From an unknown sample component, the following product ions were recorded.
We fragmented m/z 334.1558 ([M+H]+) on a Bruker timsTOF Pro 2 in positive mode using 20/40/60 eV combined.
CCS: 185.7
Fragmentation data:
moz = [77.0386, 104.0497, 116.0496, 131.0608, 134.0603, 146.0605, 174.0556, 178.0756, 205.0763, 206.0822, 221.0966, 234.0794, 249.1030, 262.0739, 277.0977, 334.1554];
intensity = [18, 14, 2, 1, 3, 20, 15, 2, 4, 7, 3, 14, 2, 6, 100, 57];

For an [M+H]+ ion, the uncharged species has mass 334.1558 - 1.0073 = 333.1485 Da.
Candidate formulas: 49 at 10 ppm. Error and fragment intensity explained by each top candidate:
C11H21FN7O2P +2.1 ppm, 86%
C20H19N3O2 +2.4 ppm, 96%
C10H17F2N9O2 +3.6 ppm, 82%
C12H23N5O4S +4.3 ppm, 79%
C15H20ClN7 +5.0 ppm, 85%
Taking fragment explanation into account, C20H19N3O2 ranks highest (+2.4 ppm; RDBE 13).
Formulas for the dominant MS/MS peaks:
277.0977 C17H13N2O2+, loss of C3H7N
262.0739 C16H10N2O2+, loss of C4H10N
234.0794 C15H10N2O+, loss of C5H10NO
205.0763 C14H9N2+, loss of C6H11NO2
77.0386 C6H5+, loss of C14H15N3O2; phenyl
Structure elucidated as COc1ccc(-c2nn(-c3ccccc3)cc2C(=O)N2CCC2)cc1; its formula is C20H19N3O2.
